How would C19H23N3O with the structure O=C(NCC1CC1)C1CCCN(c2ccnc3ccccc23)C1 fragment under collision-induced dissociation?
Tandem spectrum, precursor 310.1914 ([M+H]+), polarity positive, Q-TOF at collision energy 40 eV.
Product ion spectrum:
+++ (above 30% of base peak) | 310.1914 [C19H24N3O+] / 211.1235 [C14H15N2+]
++ (5-30%) | 157.0767 [C10H9N2+] / 171.0924 [C11H11N2+] / 146.0605 / 145.0767 [C9H9N2+] / 183.0920 [C12H11N2+] / 130.0658 [C9H8N+] / 227.1180 [C14H15N2O+] / 112.0762 [C6H10NO+] / 213.1386 [C14H17N2+] / 256.1452 [C15H18N3O+]
Ion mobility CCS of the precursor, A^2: 176.3
